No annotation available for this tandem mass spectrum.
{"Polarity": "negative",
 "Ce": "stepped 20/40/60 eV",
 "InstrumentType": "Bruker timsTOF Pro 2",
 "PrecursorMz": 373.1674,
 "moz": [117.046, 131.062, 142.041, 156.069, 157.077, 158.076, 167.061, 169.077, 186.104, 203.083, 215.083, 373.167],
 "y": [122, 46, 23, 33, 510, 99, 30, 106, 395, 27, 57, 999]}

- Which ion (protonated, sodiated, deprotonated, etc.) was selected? [M-H]-
- Empirical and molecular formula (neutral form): C22H22N4O2
- Write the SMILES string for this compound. O=C(Nc1ccc(C(=O)N2CCCC2c2nc3ccccc3[nH]2)cc1)C1CC1
